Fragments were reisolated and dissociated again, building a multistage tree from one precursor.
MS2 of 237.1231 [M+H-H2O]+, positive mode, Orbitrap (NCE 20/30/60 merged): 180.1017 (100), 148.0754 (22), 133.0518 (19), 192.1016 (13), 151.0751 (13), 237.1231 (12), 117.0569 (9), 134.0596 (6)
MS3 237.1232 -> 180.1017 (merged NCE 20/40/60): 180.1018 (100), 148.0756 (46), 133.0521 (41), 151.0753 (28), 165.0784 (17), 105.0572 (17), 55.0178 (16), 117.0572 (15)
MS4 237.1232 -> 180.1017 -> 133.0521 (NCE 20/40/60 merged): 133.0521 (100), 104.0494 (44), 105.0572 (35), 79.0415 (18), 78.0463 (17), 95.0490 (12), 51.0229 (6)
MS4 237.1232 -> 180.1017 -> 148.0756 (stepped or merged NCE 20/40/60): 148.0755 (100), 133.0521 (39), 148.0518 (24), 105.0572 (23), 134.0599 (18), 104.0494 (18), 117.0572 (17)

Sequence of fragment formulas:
C12H17N2O3+ -(C2H3NO)-> C10H14NO2+ -(C2H7O)-> C8H7NO+
C12H17N2O3+ -(C2H3NO)-> C10H14NO2+ -(CH4O)-> C9H10NO+
Candidate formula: C12H18N2O4. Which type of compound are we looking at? Benzene and substituted derivatives / Methoxybenzenes. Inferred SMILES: COc1ccc(OC)c(C(O)CNC(=O)CN)c1. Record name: midodrine.
